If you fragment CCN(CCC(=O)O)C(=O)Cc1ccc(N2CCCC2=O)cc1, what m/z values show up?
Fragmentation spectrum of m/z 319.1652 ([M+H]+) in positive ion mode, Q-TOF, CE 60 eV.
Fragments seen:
x = [174.092,106.066,119.073,131.086,118.066,146.097,91.055,144.081,145.088,202.086,90.047,69.034]
i = [100,96,27,24,19,16,10,9,8,6,5,3]
ion = ["C11H12NO+","C7H8N+","C8H9N+","C10H11+","C8H8N+","C10H12N+","C7H7+","C10H10N+","C10H11N+","C12H12NO2+","C7H6+","C4H5O+"]
